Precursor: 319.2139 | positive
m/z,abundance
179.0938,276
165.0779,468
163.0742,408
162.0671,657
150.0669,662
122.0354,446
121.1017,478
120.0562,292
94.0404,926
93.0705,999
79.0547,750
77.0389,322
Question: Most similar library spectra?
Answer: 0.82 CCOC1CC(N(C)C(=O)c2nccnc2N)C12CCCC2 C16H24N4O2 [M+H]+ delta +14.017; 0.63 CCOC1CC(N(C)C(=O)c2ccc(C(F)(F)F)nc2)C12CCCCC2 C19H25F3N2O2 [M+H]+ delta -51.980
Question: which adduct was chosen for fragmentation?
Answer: [M+H]+
Question: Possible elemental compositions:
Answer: C17H26N4O2 (+3.3 ppm), C12H27ClN8 (+6.0 ppm), C14H30N4O2S (-7.3 ppm); 14 CHNOPSFCl formulas within 10 ppm
Question: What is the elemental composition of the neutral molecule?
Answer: C17H26N4O2
Question: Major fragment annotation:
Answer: 94.0404 C4H4N3+; 93.0705 C7H9+; 79.0547 C6H7+
Question: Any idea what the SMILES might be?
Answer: C(C)OC1CC(N(C)C(=O)c2nccnc2N)C12CCCCC2
Question: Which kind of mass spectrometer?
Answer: Bruker timsTOF Pro 2
Question: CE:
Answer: 40 eV
Question: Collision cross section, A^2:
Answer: 184.7
